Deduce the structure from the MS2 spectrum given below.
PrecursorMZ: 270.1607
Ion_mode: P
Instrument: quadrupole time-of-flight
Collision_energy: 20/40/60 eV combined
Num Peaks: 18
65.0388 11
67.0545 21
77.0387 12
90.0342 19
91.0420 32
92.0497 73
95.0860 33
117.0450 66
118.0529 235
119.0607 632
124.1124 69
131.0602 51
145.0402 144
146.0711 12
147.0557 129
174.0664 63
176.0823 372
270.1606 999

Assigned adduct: [M+H]+. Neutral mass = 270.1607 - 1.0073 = 269.1534 Da.
Considering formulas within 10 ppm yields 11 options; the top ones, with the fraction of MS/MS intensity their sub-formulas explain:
C13H20FN3O2 -2.0 ppm, 58%
C16H19N3O +2.3 ppm, 97%
C14H24NO2P -3.9 ppm, 14%
C9H16FN9 +8.0 ppm, 64%
Since C16H19N3O explains more fragment intensity than any rival, it was chosen (+2.3 ppm, RDBE 9).
Fragments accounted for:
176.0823 C9H10N3O+, loss of C7H10
147.0557 C8H7N2O+, loss of C8H13N
145.0402 C8H5N2O+, loss of C8H15N
124.1124 C8H14N+, loss of C8H6N2O
119.0607 C7H7N2+, loss of C9H13NO
118.0529 C7H6N2+, loss of C9H14NO
92.0497 C6H6N+, loss of C10H14N2O
Matched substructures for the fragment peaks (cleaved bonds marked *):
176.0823 *N(C)C(=O)c1c[nH]c2ncccc12
147.0557 *C(=O)c1c[nH]c2ncccc12
145.0402 *C(=O)c1c[nH]c2ncccc12
124.1124 *N(C)C(C1CC1)C1CC1
The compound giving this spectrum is N-(dicyclopropylmethyl)-N-methyl-1H-pyrrolo[2,3-b]pyridine-3-carboxamide, C16H19N3O, SMILES CN(C(=O)c1c[nH]c2ncccc12)C(C1CC1)C1CC1.
